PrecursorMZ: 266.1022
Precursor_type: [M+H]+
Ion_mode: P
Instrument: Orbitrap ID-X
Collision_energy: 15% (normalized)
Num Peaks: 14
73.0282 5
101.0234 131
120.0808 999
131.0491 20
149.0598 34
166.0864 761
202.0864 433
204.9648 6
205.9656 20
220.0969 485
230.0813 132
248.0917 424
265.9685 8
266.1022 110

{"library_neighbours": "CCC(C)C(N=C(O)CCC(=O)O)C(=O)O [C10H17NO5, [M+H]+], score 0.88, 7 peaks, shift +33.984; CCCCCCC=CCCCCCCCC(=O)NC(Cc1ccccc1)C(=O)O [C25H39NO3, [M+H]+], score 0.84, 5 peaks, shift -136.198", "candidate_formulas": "C13H15NO5 (-0.4 ppm), C11H17F2NO2S (+0.4 ppm), C14H16FNOS (+4.8 ppm); 9 CHNOPSFCl formulas within 5 ppm", "formula": "C13H15NO5", "smiles": "O=C(O)CCC(=O)NC(Cc1ccccc1)C(=O)O", "name": "Succinic acid L-phenylalanine"}
